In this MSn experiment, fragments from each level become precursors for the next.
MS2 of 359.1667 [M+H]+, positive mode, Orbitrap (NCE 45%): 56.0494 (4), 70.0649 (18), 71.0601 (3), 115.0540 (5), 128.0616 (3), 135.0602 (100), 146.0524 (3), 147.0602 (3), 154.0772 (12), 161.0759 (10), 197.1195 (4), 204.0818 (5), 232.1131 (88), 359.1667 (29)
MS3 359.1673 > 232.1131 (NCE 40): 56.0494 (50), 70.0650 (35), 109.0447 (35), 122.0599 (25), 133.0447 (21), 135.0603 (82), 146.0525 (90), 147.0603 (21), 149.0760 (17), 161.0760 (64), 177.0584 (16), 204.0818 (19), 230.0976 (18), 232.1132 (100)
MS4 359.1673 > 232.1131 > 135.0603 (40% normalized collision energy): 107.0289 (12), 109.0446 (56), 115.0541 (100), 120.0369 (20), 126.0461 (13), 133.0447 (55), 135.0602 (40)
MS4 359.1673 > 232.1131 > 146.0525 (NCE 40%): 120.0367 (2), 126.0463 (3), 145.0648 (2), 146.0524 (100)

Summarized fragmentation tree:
C19H21F2N4O+ -(C5H6FN3)-> C14H15FNO+ -(C5H7NO)-> C9H8F+
C19H21F2N4O+ -(C5H6FN3)-> C14H15FNO+ -(C4H8NO)-> C10H7F+
Q: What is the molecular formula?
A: C19H20F2N4O
Q: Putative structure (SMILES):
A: Cc1ncnc(N2CCN(C(=O)C3(c4ccc(F)cc4)CC3)CC2)c1F
